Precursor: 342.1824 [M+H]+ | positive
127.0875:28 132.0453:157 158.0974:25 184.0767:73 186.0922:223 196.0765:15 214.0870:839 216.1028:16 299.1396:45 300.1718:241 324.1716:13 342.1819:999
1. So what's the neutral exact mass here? 341.1739
2. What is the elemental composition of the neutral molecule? C19H23N3O3
3. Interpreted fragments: 300.1718 C17H22N3O2+, 299.1396 C17H19N2O3+, 214.0870 C13H12NO2+, 186.0922 C12H12NO+, 184.0767 C12H10NO+, 132.0453 C8H6NO+
4. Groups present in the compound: amide, tertiary amine, benzene ring, piperazine, furan
5. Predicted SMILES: CC(=O)N1CCN(Cc2cccc(NC(=O)c3occc3C)c2)CC1
6. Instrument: Bruker timsTOF Pro 2
7. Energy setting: 20 eV
8. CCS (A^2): 189.1
